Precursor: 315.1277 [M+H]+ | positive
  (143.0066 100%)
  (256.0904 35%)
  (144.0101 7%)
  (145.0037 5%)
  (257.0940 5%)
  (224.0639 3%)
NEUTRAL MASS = 314.1197
CANDIDATE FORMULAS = C16H24ClO2P (+0.6 ppm), C15H20ClFN2O2 (+2.2 ppm), C14H23N2O2PS (-4.3 ppm); 44 CHNOPSFCl formulas within 10 ppm
FORMULA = C15H20ClFN2O2
PRECURSOR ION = C15H21ClFN2O2+
FRAGMENTS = 256.0904 C13H16ClFNO+; 143.0066 C7H5ClF+
SMILES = CNC(=O)C1(COC)CCCN1Cc1cccc(Cl)c1F
INSTRUMENT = Bruker timsTOF Pro 2
COLLISION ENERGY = 40 eV
CCS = 169.5
